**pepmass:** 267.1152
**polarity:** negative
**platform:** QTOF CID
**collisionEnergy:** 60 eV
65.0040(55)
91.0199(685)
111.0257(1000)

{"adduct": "[M-H]-", "candidate_formulas": "C13H17FN2O3 (+0.6 ppm), C8H20N4O4S (+7.3 ppm), C11H14F2N6 (-8.7 ppm); 20 CHNOPSFCl formulas within 10 ppm", "formula": "C13H17FN2O3", "precursor_ion": "C13H16FN2O3-", "fragments": "111.0257 C6H4FO-", "rdbe": "6", "smiles": "CCCNC(=O)CCNC(=O)c1c(O)cccc1F", "name": "3-[(2-fluoro-6-hydroxyphenyl)formamido]-N-propylpropanamide"}
